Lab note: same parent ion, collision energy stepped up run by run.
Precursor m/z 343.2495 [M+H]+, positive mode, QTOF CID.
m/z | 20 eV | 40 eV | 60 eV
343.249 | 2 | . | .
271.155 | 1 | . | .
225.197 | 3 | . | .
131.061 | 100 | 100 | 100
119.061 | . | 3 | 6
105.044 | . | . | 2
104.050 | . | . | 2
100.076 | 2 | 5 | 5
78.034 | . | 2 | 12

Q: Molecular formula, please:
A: C20H30N4O
Q: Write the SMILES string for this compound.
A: c1ccn2c(CNCC3(CN4CCOCC4)CCCCC3)cnc2c1
